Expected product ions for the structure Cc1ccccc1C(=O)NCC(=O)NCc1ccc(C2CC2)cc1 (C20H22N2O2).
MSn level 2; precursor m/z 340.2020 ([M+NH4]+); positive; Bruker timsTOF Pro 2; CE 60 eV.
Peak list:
106.066	100
77.039	8
94.066	6
79.054	5
86.097	4
CCS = 189.7
